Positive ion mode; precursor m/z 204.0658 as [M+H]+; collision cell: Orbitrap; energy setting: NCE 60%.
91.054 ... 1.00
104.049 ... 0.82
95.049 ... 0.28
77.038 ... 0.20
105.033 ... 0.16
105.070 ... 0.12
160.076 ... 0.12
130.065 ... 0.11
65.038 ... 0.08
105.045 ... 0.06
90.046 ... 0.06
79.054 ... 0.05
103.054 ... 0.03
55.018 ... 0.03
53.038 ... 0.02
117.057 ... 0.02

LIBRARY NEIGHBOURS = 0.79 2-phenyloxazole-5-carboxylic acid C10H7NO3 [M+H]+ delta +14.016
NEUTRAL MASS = 203.0582
CANDIDATE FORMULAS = C11H9NO3 (+1.4 ppm), C9H11F2NS (+2.4 ppm), C6H12F3NOS (-3.2 ppm), C8H10FNO4 (-4.2 ppm)
FORMULA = C11H9NO3
FRAGMENTS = 160.076 C10H10NO+, 130.065 C9H8N+, 79.054 C6H7+, 77.038 C6H5+
SMILES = Cc1nc(-c2ccccc2)oc1C(=O)O
